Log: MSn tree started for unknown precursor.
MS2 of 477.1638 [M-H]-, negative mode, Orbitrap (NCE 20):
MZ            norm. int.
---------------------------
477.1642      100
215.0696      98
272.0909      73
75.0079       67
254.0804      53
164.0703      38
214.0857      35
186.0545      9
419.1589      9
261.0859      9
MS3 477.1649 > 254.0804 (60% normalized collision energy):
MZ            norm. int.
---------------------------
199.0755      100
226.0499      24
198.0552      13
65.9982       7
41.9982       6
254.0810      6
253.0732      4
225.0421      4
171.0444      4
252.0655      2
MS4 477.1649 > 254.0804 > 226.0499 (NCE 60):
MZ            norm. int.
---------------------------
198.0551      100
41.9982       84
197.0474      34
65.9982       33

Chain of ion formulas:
C26H25N2O7- -(C11H13NO4)-> C15H12NO3- -(C2H4)-> C13H8NO3-
Q: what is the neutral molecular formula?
C26H26N2O7
Report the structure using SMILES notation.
O=C(COc1ccc2c3c(c(=O)oc2c1)CCCC3)NCC(=O)NC(Cc1ccccc1)C(=O)O
Name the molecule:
EiM07-17378
